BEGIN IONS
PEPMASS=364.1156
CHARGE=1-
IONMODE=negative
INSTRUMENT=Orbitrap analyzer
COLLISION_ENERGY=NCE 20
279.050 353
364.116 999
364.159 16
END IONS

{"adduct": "[M-H]-", "formula": "C19H18F3NO3", "smiles": "O=C(Nc1ccc(OCC2CCCO2)cc1)c1cccc(C(F)(F)F)c1", "name": "N-[4-(tetrahydro-2-furanylmethoxy)phenyl]-3-(trifluoromethyl)benzamide"}
